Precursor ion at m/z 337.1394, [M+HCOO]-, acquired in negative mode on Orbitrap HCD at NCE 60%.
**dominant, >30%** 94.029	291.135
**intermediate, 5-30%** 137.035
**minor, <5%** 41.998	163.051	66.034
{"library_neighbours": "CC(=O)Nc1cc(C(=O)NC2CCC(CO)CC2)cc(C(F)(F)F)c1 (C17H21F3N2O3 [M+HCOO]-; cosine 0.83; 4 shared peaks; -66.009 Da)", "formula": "C15H20N2O4", "precursor_ion": "C16H21N2O6-", "fragments": "291.135 C15H19N2O4-; 137.035 C6H5N2O2-; 94.029 C5H4NO-; 41.998 CNO-", "groups": "amide; pyridine", "smiles": "O=C(NC1CCOC2(CCOCC2)C1)c1cncc(O)c1"}
